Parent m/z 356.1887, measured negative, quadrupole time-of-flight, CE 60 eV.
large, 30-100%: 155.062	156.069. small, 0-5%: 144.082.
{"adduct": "[M-H]-", "formula": "C22H23N5", "fragments": "156.069 C10H8N2-; 155.062 C10H7N2-", "smiles": "c1cc(C)cc(-n2ncc(NC(c3ccccc3)c3ncc[nH]3)c2C)c1C"}
